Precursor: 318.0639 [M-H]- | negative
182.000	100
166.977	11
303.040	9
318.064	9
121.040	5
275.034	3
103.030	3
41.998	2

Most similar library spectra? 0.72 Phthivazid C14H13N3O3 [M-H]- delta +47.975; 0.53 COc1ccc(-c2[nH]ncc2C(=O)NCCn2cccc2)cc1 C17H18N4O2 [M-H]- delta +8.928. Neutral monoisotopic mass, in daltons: 319.0724. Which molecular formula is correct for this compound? C15H14ClN3O3. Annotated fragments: 303.040 C14H10ClN3O3-, 182.000 C8H5ClNO2-, 121.040 C6H5N2O-. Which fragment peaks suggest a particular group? 41.998 = cyanate. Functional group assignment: amide; methoxy; benzene ring; pyridine; aryl chloride. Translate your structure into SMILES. COc1cc(Cl)c(C=NNC(=O)c2ccncc2)cc1OC. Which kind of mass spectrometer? Orbitrap ID-X. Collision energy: NCE 30%.
